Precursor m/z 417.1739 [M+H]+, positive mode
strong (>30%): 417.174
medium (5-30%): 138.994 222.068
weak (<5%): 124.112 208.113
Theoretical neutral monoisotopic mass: 416.1667. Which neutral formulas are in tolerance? C23H26ClFN2O2 (-0.1 ppm), C12H25FN6O9 (-0.2 ppm), C16H20N10O4 (-0.7 ppm), C21H22F2N4O3 (+1.5 ppm), C21H30F2O2S2 (+2.6 ppm); 73 CHNOPSFCl formulas within 5 ppm. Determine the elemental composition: C23H26ClFN2O2. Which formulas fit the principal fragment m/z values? 222.068 C12H13ClNO+; 208.113 C12H15FNO+; 138.994 C7H4ClO+. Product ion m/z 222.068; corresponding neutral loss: C11H14FNO. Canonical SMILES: O=C(c1ccc(Cl)cc1)N1CCC(N2CCC(Oc3ccccc3F)CC2)CC1. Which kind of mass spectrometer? Orbitrap ID-X. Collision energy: NCE 20.
